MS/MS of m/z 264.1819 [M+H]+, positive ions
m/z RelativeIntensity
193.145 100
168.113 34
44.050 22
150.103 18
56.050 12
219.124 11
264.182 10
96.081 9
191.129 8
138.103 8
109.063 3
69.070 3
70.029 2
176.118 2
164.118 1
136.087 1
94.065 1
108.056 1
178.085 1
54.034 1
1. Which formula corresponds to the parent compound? C13H21N5O
2. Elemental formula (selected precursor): C13H22N5O+
3. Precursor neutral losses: C2H7N (dimethylamine or ethylamine) to 219.124
4. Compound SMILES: C1CCCC1c1nnc2n1CCN(C(=O)NCC)C2
5. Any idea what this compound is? 3-cyclopentyl-N-ethyl-5H,6H,7H,8H-[1,2,4]triazolo[4,3-a]pyrazine-7-carboxamide
6. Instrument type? Orbitrap ID-X
7. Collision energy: 45% (normalized)
